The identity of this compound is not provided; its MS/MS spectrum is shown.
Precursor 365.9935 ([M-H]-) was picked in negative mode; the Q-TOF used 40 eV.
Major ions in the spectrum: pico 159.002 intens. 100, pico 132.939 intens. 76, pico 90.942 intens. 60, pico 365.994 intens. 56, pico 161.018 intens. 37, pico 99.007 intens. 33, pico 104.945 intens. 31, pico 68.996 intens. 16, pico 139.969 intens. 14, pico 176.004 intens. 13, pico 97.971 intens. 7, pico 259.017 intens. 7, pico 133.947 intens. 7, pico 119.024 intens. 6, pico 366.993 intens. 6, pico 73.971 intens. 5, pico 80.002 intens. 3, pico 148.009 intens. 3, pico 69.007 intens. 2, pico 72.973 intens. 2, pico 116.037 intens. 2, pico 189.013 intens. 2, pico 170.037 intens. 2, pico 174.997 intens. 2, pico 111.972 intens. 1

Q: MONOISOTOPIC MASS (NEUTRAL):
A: 367.0005
Q: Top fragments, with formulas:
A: 132.939 C3ClNOS-; 104.945 C2ClNS-; 99.007 C2H2F3O-
Q: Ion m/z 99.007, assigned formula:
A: C2H2F3O-
Q: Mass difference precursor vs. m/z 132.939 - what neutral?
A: C9H8F3N2O2
Q: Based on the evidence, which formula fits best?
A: C12H9ClF3N3O3S
Q: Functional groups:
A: amide; phenol; pyridine; trifluoromethyl; aryl chloride
Q: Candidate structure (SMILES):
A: O=C(NCc1cccnc1OCC(F)(F)F)c1snc(O)c1Cl
